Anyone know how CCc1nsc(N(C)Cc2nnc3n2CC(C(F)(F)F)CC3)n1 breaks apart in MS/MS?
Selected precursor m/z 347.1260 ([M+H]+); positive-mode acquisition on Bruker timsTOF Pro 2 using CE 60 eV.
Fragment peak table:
|m/z|Rel. Int.|annotation|
|---|---|---|
|69.045|26||
|83.030|18|C5H4F+|
|88.022|21||
|101.017|74|C3H5N2S+|
|103.036|90|C5H5F2+|
|115.034|17|C4H7N2S+|
|130.047|88||
|136.087|81|C7H10N3+|
|156.060|95|C6H10N3S+|
|192.075|42|C7H9F3N3+|
|204.075|100|C8H9F3N3+|
|236.047|17||
Collision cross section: 173.7
